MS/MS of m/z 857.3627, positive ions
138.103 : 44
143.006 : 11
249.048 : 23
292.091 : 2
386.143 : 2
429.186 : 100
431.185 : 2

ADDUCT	[2M+H]+
NEUTRAL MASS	428.1779
FORMULA	C23H26ClFN4O
FRAGMENTS	143.006 C7H5ClF+; 138.103 C7H12N3+
GROUPS	secondary amine, benzene ring, aryl fluoride, aryl chloride
SMILES	CC(NCc1ccc(OCc2c(F)cccc2Cl)cc1)c1nnc2n1CCCCC2
INSTRUMENT	Bruker timsTOF Pro 2
COLLISION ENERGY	20/40/60 eV combined
CCS	282.3
